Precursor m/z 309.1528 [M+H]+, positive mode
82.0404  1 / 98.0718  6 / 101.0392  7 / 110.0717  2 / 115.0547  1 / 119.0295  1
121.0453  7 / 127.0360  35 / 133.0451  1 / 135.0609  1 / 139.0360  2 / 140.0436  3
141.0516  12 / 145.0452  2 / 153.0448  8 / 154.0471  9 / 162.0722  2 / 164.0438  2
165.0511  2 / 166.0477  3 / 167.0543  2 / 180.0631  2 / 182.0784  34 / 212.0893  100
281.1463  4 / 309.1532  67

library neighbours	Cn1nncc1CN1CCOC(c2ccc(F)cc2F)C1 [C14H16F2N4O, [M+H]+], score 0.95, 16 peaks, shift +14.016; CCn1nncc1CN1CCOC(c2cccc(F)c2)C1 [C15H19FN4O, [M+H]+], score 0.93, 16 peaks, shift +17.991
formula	C15H18F2N4O
fragments	212.0893 C11H12F2NO+, 182.0784 C10H10F2N+, 154.0471 C8H6F2N+, 141.0516 C8H7F2+, 140.0436 C8H6F2+, 127.0360 C7H5F2+, 121.0453 C8H6F+, 98.0718 C4H8N3+
groups	tertiary amine; benzene ring; morpholine; aryl fluoride
smiles	CCn1nncc1CN1CCOC(c2ccc(F)cc2F)C1
instrument	Bruker timsTOF Pro 2
collision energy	20/40/60 eV combined
ccs	171.8
